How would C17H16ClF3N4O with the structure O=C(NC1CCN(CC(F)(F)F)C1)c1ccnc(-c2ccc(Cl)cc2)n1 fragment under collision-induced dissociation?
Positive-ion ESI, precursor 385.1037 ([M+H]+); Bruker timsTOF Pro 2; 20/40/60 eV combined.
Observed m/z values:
big peaks, above 30% of base peak	385.106 [C17H17ClF3N4O+], 152.069 [C6H9F3N+]
mid-size peaks, 5-30%	189.022, 110.022 [C3H3F3N+]
small peaks, below 5%	339.064 [C15H11ClF3N4+], 274.075 [C14H13ClN3O+], 162.011, 150.053 [C6H7F3N+], 138.011, 112.038 [C3H5F3N+], 83.011 [C2H2F3+]
